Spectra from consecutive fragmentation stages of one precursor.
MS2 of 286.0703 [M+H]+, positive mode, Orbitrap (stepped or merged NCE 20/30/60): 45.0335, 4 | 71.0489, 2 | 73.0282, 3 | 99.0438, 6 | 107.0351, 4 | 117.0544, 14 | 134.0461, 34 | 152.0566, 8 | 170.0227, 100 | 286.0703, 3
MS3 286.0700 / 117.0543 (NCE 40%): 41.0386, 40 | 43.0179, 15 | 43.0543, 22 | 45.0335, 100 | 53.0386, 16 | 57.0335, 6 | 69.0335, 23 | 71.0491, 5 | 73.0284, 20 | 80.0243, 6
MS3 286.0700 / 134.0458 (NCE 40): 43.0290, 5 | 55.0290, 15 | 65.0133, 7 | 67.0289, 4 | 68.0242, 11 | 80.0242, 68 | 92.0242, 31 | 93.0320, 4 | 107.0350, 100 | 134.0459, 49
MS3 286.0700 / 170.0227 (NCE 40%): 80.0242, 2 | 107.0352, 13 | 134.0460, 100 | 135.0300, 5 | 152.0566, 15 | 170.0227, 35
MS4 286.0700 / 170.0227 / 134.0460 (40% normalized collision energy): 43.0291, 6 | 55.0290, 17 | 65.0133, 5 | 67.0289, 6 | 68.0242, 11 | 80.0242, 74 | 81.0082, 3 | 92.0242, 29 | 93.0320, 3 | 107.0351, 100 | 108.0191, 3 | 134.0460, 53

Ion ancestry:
C10H13ClN5O3+, minus C5H4ClN5 gives C5H9O3+
C10H13ClN5O3+, minus C5H9ClO3 gives C5H4N5+
C10H13ClN5O3+, minus C5H8O3 gives C5H5ClN5+, minus ClH gives C5H4N5+
{"formula": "C10H12ClN5O3", "class": "Purine 2-deoxyribonucleosides", "name": "Cladribine", "smiles": "n1cn(C2CC(O)C(CO)O2)c2nc(Cl)nc(N)c12"}
